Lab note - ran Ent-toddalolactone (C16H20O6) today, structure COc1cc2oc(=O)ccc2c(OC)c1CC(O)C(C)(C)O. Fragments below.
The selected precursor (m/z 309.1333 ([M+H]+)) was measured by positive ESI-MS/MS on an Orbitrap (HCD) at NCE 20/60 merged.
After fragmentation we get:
strong (>30%): 309.133
medium (5-30%): 205.049 235.060 219.065 191.070 177.055 193.049
weak (<5%): 175.039 207.065 206.057 161.060 220.073 147.044
